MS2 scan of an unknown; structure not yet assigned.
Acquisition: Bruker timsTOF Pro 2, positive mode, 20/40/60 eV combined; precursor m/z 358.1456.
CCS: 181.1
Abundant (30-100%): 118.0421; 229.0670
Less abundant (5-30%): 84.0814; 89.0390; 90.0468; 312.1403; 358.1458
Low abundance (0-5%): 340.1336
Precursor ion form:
[M+H]+
Which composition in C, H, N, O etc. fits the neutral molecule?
C20H20FNO4
What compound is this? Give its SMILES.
O=C(O)C1CCCCN1C(=O)c1cccc(COc2cccc(F)c2)c1
